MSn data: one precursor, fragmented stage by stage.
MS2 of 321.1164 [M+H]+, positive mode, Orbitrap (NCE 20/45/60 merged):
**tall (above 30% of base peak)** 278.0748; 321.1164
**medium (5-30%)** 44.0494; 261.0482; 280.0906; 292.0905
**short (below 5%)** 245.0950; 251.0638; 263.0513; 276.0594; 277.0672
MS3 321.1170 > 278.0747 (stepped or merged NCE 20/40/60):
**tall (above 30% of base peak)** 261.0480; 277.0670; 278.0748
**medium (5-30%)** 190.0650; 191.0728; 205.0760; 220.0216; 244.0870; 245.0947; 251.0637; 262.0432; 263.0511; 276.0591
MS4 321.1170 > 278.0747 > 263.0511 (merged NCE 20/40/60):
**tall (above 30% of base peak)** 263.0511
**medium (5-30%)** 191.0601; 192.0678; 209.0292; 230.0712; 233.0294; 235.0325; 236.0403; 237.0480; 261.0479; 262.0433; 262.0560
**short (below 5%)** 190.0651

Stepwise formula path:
C18H17N4S+ -(C2H5N)-> C16H12N3S+ -(CH3)-> C15H9N3S+
Formula: C18H16N4S
Smiles: CN1CCc2nc3sc(C#N)c(N)c3c(-c3ccccc3)c2C1
